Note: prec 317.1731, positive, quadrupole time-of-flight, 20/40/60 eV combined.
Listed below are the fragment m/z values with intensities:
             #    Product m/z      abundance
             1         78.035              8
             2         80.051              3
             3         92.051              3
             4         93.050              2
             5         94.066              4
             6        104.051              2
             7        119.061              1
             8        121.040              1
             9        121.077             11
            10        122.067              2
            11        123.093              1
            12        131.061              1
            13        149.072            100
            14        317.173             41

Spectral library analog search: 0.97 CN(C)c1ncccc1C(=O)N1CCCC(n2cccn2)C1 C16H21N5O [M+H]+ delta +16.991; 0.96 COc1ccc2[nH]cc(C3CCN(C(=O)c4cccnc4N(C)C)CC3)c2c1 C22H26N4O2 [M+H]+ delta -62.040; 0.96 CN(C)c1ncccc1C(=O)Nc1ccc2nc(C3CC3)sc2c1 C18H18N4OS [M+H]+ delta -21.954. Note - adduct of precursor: [M+H]+. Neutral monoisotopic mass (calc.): 316.1648. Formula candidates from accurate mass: C15H20N6O2 (+3.3 ppm), C11H26ClFN4O3 (-6.1 ppm), C10H20F4N6O (+7.4 ppm); 31 CHNOPSFCl formulas within 10 ppm. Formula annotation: C15H20N6O2. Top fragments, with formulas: 149.072 C8H9N2O+, 121.077 C7H9N2+, 78.035 C5H4N+. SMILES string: CN(C)c1ncccc1C(=O)NCC1CCC(c2ncn[nH]2)O1.
